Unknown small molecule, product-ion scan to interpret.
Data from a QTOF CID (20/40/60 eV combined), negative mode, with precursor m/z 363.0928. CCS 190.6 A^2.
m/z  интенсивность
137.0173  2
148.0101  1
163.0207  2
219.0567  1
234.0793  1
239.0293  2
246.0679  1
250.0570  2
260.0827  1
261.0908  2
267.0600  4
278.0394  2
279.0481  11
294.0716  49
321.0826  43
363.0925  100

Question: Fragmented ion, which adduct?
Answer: [M-H]-
Question: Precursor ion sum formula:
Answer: C19H15N4O2S-
Question: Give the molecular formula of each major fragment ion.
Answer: 321.0826 C17H13N4OS-, 294.0716 C16H12N3OS-
Question: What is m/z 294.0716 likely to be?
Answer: C16H12N3OS-
Question: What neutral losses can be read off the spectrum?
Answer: C2H2O (ketene) to 321.0826
Question: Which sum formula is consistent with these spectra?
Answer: C19H16N4O2S
Question: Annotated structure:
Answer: CC(=O)Nc1nc2ccc(NC(=O)c3cn(C)c4ccccc34)cc2s1
